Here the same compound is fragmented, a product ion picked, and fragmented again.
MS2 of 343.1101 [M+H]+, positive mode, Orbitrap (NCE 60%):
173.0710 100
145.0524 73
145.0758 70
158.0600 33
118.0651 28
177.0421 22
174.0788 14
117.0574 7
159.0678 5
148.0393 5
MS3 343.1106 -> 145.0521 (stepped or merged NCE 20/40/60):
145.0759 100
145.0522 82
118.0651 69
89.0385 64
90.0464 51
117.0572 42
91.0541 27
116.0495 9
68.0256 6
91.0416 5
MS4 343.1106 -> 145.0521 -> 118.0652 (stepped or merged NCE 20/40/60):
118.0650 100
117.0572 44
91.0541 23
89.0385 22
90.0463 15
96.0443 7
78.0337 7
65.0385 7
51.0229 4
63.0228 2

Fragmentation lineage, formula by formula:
C18H19N2O3S+ -(C9H12NO2S)-> C9H7NO+
Deduce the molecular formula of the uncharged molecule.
C18H18N2O3S
What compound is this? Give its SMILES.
Cc1ccc(C)c(S(=O)(=O)NCc2ccc(-c3ccco3)nc2)c1
